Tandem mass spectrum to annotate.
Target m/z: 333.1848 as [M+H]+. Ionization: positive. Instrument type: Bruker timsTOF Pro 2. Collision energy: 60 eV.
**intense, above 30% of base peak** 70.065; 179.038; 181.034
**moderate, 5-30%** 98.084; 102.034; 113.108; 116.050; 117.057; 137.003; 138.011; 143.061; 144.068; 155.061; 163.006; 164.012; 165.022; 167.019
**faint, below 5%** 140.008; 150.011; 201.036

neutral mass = 332.1768
fragments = 179.038 C9H8ClN2+; 165.022 C8H6ClN2+; 163.006 C8H4ClN2+; 144.068 C9H8N2+; 138.011 C7H5ClN+; 116.050 C8H6N+; 98.084 C5H10N2+; 70.065 C4H8N+
formula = C18H25ClN4
smiles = C1CCC(CN2CCN(C)CC2)CN1c1c(Cl)cccc1C#N
